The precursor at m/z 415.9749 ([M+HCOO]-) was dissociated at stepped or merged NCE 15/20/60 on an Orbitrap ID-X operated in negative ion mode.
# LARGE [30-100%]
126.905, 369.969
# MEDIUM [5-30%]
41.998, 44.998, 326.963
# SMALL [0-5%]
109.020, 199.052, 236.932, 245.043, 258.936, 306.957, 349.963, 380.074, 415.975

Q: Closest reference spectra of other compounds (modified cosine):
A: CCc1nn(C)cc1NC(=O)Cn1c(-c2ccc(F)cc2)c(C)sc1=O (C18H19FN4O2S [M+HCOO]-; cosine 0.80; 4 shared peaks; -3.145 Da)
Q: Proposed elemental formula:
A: C9H11FIN3O4
Q: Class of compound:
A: Pyrimidine 2-deoxyribonucleosides
Q: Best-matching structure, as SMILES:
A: Nc1nc(=O)n(C2OC(CO)C(O)C2F)cc1I
Q: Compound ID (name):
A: Fiacitabine
